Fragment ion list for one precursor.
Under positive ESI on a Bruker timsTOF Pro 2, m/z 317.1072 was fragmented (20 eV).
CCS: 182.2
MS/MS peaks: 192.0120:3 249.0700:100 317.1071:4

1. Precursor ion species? [M+H]+
2. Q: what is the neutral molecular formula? C15H16N4O2S
3. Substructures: amide, lactam, thioether, benzene ring, imidazole
4. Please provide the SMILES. CC(Cn1ccnc1)NC(=O)c1ccc2c(c1)NC(=O)CS2
5. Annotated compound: N-[1-(1H-imidazol-1-yl)propan-2-yl]-3-oxo-3,4-dihydro-2H-1,4-benzothiazine-6-carboxamide
